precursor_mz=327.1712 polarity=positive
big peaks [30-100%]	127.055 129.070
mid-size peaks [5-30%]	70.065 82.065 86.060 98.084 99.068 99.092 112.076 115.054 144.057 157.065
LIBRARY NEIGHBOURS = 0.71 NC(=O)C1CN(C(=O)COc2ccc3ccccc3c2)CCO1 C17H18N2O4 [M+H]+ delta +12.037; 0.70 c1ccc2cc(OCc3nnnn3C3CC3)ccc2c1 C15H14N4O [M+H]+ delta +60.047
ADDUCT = [M+H]+
CANDIDATE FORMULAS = C19H22N2O3 (+2.7 ppm), C13H23N6O2P (+5.9 ppm), C16H26N2O3S (-7.6 ppm), C19H25ClF2 (+8.1 ppm); 40 CHNOPSFCl formulas within 10 ppm
FORMULA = C19H22N2O3
FRAGMENTS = 144.057 C10H8O+; 129.070 C10H9+; 127.055 C10H7+
GROUPS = amide, benzene ring
SMILES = CC(=O)N1CCCN(C(=O)COc2ccc3ccccc3c2)CC1
NAME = 1-(4-acetyl-1,4-diazepan-1-yl)-2-(naphthalen-2-yloxy)ethan-1-one
INSTRUMENT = Bruker timsTOF Pro 2
COLLISION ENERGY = 60 eV
CCS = 166.6
